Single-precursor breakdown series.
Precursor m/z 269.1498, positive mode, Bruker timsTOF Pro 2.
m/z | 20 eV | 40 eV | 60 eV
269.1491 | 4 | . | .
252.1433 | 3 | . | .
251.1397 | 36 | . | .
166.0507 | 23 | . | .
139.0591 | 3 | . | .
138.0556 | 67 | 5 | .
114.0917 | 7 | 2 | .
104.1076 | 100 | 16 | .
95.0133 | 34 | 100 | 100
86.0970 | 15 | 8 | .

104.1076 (C5H14NO+) rules the low-energy spectrum, and 95.0133 (C5H3O2+) rules the high-energy one.
What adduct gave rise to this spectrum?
[M+H]+
Main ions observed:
251.1397 C13H19N2O3+; 166.0507 C8H8NO3+; 138.0556 C7H8NO2+; 104.1076 C5H14NO+; 95.0133 C5H3O2+; 86.0970 C5H12N+
Top-ranked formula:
C13H20N2O4
Output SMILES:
CCCN(CCO)C(=O)C(C)NC(=O)c1ccoc1
